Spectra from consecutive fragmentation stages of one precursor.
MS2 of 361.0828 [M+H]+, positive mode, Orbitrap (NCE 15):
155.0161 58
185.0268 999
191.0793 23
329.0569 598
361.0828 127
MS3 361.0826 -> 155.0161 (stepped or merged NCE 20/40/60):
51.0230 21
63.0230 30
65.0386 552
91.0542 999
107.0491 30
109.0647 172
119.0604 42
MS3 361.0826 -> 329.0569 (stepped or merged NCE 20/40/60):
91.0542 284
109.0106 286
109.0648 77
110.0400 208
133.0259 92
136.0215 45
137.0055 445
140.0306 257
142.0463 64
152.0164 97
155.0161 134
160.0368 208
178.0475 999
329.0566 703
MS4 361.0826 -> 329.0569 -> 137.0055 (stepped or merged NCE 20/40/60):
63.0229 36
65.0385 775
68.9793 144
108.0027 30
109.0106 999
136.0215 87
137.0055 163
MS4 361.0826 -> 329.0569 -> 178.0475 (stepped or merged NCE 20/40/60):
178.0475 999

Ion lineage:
C15H16F3N2O3S+ -(C8H9F3N2O)-> C7H7O2S+
C15H16F3N2O3S+ -(CH4O)-> C14H12F3N2O2S+ -(C7H7F3N2O)-> C7H5OS+
FORMULA: C15H15F3N2O3S
SMILES: COCc1ccccc1S(=O)(=O)NCc1cccc(C(F)(F)F)n1
